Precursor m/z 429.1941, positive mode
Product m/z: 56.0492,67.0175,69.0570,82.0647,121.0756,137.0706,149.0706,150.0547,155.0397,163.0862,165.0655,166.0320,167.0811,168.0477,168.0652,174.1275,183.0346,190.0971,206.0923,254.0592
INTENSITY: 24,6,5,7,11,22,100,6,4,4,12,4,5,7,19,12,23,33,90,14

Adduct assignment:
[M+H]+
Formulas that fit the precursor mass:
C10H28F3N8O5P (-1.0 ppm), C22H25FN4O4 (+2.0 ppm), C22H33FO3S2 (+3.1 ppm), C22H28N4O3S (-3.2 ppm), C17H31F2N2O6P (-4.6 ppm); 70 CHNOPSFCl formulas within 5 ppm
Provide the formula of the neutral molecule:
C22H28N4O3S
Molecular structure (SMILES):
Cc1nnc(-c2c(S(=O)(=O)N3CCC(Cc4ccccc4)CC3)c(C)n(C)c2C)o1
Which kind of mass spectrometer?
Orbitrap ID-X
Which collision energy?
NCE 60
